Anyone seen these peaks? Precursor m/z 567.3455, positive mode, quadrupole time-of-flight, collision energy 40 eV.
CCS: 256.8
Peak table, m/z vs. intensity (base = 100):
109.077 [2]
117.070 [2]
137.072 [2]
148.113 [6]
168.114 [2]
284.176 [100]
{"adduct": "[2M+H]+", "formula": "C17H21N3O", "rdbe": "9", "smiles": "Cc1n[nH]c(C)c1CC(=O)N(C)C1Cc2ccccc2C1"}
